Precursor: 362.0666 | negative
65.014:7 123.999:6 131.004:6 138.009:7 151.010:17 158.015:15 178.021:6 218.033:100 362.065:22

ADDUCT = [M-H]-
NEUTRAL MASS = 363.0743
CANDIDATE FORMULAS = C16H9F4N5O (-1.2 ppm), C12H15ClFN5O5 (-1.9 ppm), C13H18FN3O4S2 (+4.4 ppm); 59 CHNOPSFCl formulas within 5 ppm
FORMULA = C16H9F4N5O
RDBE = 13
SMILES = N#Cc1ccc(NC(=O)c2cc3nc(C(F)F)cc(C(F)F)n3n2)cc1
NAME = N-(4-cyanophenyl)-5,7-bis(difluoromethyl)pyrazolo[1,5-a]pyrimidine-2-carboxamide
INSTRUMENT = Orbitrap ID-X
COLLISION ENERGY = stepped or merged NCE 20/30/60
